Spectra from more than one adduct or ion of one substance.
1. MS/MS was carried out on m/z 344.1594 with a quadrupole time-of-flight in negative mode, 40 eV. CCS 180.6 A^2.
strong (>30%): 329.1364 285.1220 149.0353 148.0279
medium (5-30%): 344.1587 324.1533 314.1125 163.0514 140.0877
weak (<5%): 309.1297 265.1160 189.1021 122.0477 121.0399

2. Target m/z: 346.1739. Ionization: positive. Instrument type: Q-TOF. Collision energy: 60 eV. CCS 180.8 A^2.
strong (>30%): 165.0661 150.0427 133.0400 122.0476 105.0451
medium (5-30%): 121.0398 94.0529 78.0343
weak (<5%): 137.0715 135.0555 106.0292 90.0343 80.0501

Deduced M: 345.1667 from 344.1594 as [M-H]-, 345.1666 from 346.1739 as [M+H]+.
FORMULA: C16H22F3N3O2
FRAGMENTS: from the [M+H]+ precursor, 165.0661 C8H9N2O2+; 150.0427 C7H6N2O2+; 133.0400 C7H5N2O+; 122.0476 C6H6N2O+; 105.0451 C6H5N2+
SMILES: COc1ccc(NC(=O)N2CCC(C(F)(F)F)C(C)(C)C2)c(C)n1
